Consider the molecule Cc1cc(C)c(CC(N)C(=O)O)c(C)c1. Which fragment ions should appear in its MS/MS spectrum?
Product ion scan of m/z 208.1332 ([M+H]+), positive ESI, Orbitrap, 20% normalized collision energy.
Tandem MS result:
tall, above 30% of base peak: 145.1008 [C11H13+], 149.0957 [C10H13O+], 162.1274 [C11H16N+], 191.1063 [C12H15O2+]
medium, 5-30%: 161.0957 [C11H13O+], 173.0955 [C12H13O+], 208.1330 [C12H18NO2+]
short, below 5%: 133.1010 [C10H13+]
